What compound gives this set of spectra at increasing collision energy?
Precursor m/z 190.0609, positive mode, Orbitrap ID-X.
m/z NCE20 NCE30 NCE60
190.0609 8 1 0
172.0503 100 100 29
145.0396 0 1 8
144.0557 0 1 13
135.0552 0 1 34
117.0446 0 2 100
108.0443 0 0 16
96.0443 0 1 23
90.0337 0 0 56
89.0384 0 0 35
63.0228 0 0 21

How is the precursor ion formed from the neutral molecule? [M+H]+. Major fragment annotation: 172.0503 C9H6N3O+, 144.0557 C8H6N3+, 108.0443 C6H6NO+, 96.0443 C5H6NO+, 90.0337 C6H4N+, 63.0228 C5H3+. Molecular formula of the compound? C9H7N3O2. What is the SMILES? O=C(O)c1cccnc1-n1cccn1.
